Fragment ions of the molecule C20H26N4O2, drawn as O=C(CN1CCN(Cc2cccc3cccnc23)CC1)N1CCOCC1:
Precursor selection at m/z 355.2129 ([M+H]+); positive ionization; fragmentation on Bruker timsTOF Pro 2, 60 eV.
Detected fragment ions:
83.061, 0.043 "C4H7N2+" | 97.076, 0.071 "C5H9N2+" | 98.084, 0.172 "C5H10N2+" | 115.055, 0.124 | 116.051, 0.059 | 141.058, 0.113 "C10H7N+" | 142.066, 1.000 "C10H8N+"
